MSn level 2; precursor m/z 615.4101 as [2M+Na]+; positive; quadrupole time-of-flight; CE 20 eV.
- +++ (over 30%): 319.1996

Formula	C16H28N2O3
